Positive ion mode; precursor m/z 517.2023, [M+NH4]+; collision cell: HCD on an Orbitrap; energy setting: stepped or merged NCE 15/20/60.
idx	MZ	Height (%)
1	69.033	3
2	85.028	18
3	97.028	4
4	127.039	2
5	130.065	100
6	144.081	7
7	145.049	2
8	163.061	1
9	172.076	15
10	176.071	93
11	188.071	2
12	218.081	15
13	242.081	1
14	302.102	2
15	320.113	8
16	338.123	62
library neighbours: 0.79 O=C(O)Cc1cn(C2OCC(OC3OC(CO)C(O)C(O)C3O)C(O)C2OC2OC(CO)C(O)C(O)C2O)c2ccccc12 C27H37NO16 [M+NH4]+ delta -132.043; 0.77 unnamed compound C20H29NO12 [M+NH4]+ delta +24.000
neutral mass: 499.1690
candidate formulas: C22H29NO12 (-1.0 ppm), C16H30N5O11P (+1.1 ppm), C19H21F4N9O3 (-3.8 ppm), C13H29ClF3N9O4S (-3.8 ppm); 173 CHNOPSFCl formulas within 5 ppm
formula: C22H29NO12
fragments: 338.123 C16H20NO7+; 176.071 C10H10NO2+; 130.065 C9H8N+
class: Nucleoside and nucleotide analogues / 1-pyranosylindoles
smiles: O=C(O)Cc1cn(C2OC(CO)C(O)C(O)C2OC2OC(CO)C(O)C(O)C2O)c2ccccc12
